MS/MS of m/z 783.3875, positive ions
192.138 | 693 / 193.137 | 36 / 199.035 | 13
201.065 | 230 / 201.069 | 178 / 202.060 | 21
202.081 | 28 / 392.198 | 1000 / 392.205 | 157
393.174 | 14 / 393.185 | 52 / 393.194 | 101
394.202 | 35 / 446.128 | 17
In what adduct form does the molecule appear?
[2M+H]+
MolecularFormula:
C23H25N3O3
Label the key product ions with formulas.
392.198 C23H26N3O3+, 201.065 C11H9N2O2+, 192.138 C12H18NO+
Compound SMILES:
Cc1ccc(OC2CCN(C(=O)CCc3nc4ccccc4c(=O)[nH]3)CC2)cc1
MS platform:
Bruker timsTOF Pro 2
Collision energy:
40 eV
CCS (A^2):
284.4
